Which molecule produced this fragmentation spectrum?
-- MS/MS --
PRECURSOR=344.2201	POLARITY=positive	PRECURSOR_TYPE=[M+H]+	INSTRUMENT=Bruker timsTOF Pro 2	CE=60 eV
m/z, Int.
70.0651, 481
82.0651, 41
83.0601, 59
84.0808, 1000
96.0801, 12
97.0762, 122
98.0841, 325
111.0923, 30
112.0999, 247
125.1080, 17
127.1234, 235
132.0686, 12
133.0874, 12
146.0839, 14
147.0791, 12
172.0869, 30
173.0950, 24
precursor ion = C17H26N7O+
fragments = 127.1234 C7H15N2+; 112.0999 C6H12N2+; 98.0841 C5H10N2+; 97.0762 C5H9N2+; 84.0808 C5H10N+; 83.0601 C4H7N2+; 82.0651 C5H8N+; 70.0651 C4H8N+
formula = C17H25N7O
rdbe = 9
groups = amide; tertiary amine; benzene ring; piperazine
smiles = Cc1ccc(NC(=O)C(C)N2CCN(C)CC2)cc1-n1nnnc1C
name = N-[4-methyl-3-(5-methyl-1H-1,2,3,4-tetrazol-1-yl)phenyl]-2-(4-methylpiperazin-1-yl)propanamide
